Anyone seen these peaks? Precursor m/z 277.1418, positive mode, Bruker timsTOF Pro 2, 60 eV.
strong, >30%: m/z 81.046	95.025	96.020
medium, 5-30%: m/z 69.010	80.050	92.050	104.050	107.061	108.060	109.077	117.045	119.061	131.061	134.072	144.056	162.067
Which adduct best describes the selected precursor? [M+H]+
Write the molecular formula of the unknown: C12H16N6O2
For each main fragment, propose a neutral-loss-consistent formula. 119.061 C7H7N2+, 96.020 C3H2N3O+, 95.025 C4H3N2O+, 92.050 C6H6N+, 81.046 C4H5N2+
Proposed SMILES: CCn1nccc1C1OCCC1NC(=O)c1nc[nH]n1
